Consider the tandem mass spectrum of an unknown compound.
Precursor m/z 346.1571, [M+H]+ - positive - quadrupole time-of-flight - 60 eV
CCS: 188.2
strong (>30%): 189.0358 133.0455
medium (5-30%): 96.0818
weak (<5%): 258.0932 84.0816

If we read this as [M+H]+, the neutral should be 346.1571 - 1.0073 = 345.1498 Da.
Taking C18H20FN3O3 from the 59 candidates at 10 ppm (+2.8 ppm error, RDBE 10).
Formulas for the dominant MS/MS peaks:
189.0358 C11H6FO2+, loss of C7H15N3O
133.0455 C9H6F+, loss of C9H15N3O3
96.0818 C6H10N+, loss of C12H11FN2O3
84.0816 C5H10N+, loss of C13H11FN2O3; tetrahydropyridinium (piperidine type)
Q: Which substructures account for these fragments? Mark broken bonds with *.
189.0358 *C(=O)c1ccc(-c2ccc(F)cc2)o1
96.0818 *CN1CCC(*)CC1
84.0816 *C1CCN(*)CC1
The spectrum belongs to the C18H20FN3O3 compound NC(=O)CN1CCC(NC(=O)c2ccc(-c3ccc(F)cc3)o2)CC1.
